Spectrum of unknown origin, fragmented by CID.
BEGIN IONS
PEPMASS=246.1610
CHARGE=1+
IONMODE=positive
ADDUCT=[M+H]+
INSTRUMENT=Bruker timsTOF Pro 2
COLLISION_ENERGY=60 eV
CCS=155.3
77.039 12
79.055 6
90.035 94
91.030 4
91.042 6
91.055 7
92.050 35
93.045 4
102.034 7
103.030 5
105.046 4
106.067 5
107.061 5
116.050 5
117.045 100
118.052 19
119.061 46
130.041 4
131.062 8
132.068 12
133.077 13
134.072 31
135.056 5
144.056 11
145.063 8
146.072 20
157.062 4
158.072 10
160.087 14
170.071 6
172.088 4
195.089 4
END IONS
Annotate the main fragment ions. 160.087 C9H10N3+, 146.072 C8H8N3+, 134.072 C7H8N3+, 133.077 C8H9N2+, 119.061 C7H7N2+, 117.045 C7H5N2+, 92.050 C6H6N+, 90.035 C6H4N+. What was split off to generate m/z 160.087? C5H10O. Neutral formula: C14H19N3O. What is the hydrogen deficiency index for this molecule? 7. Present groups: alcohol; nitrile; pyridine. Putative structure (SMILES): Cc1ccnc(N2CCCC(C)(O)CC2)c1C#N.
